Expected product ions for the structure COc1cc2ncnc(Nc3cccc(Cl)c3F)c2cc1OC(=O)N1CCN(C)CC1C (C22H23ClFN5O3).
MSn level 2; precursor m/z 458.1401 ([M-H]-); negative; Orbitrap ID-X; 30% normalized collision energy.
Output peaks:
peak_mz = 438.1324,283.0140,423.1078,298.0373,308.9933,324.0165,94.9804,458.1370
intensity = 100,35,17,11,8,8,6,6
ion = C22H21ClN5O3-,-,C21H18ClN5O3-,-,C15H4ClN3O3-,C16H7ClN3O3-,-,C22H22ClFN5O3-
